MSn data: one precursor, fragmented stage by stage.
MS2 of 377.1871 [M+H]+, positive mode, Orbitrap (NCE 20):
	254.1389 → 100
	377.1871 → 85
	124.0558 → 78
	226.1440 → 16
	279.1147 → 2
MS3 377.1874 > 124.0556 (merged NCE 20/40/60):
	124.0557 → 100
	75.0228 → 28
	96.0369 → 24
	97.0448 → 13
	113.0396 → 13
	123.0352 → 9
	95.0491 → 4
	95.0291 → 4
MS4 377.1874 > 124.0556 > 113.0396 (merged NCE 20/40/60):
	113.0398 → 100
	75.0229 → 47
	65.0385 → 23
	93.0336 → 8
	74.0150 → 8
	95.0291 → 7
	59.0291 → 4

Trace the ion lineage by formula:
C20H26FN2O4+ -(C13H19NO4)-> C7H7FN+
- Which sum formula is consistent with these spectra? C20H25FN2O4
- Can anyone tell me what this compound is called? 4-{3,8-dioxa-11-azaspiro[5.6]dodecane-11-carbonyl}-1-(4-fluorophenyl)pyrrolidin-2-one
- Please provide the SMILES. O=C(C1CC(=O)N(c2ccc(F)cc2)C1)N1CCOCC2(CCOCC2)C1
